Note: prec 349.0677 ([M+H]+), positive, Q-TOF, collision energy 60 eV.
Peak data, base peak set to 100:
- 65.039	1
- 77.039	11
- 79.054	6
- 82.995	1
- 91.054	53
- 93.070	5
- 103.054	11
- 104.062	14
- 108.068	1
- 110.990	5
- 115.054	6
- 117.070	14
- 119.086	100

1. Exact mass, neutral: 348.0602
2. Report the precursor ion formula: C16H17N2O3S2+
3. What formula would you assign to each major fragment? 119.086 C9H11+; 117.070 C9H9+; 104.062 C8H8+; 103.054 C8H7+; 91.054 C7H7+
4. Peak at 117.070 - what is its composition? C9H9+
5. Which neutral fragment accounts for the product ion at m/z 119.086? C7H6N2O3S2
6. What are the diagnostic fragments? 91.054 = benzyl/tropylium, 77.039 = phenyl
7. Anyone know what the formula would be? C16H16N2O3S2
8. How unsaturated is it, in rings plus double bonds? 10
9. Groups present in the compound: benzene ring, thiophene
10. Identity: 3-{[(3,5-dimethylphenyl)methanesulfonyl]methyl}-5-(thiophen-3-yl)-1,2,4-oxadiazole
11. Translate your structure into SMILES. Cc1cc(C)cc(CS(=O)(=O)Cc2noc(-c3ccsc3)n2)c1
